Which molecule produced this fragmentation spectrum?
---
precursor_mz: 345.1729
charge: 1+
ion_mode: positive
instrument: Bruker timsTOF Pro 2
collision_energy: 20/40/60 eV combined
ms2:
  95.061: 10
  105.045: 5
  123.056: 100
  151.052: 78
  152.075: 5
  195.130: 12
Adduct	[M+H]+
Formula	C18H21FN4O2
Smiles	CCCN1CCN(C(=O)Cn2nc(C)ccc2=O)c2cc(F)ccc21
Name	2-[2-(7-fluoro-4-propyl-1,2,3,4-tetrahydroquinoxalin-1-yl)-2-oxoethyl]-6-methyl-2,3-dihydropyridazin-3-one
